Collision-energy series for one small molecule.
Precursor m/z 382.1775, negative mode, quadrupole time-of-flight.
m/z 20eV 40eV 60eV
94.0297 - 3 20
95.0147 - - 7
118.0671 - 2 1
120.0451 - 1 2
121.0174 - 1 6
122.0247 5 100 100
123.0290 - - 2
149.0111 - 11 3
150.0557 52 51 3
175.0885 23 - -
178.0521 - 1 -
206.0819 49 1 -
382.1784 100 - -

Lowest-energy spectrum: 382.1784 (C21H24N3O4-) on top. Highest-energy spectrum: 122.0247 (C6H4NO2-) on top.
How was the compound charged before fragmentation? [M-H]-
Label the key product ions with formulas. 206.0819 C11H12NO3-; 175.0885 C10H11N2O-; 150.0557 C8H8NO2-; 149.0111 C7H3NO3-; 122.0247 C6H4NO2-; 94.0297 C5H4NO-
What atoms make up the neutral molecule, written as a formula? C21H25N3O4
Identify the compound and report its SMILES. CNC(=O)c1ccc(CN(C)C(C)C(=O)Nc2ccc3c(c2)OCCO3)cc1
Identified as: 4-[({1-[(2,3-dihydro-1,4-benzodioxin-6-yl)carbamoyl]ethyl}(methyl)amino)methyl]-N-methylbenzamide
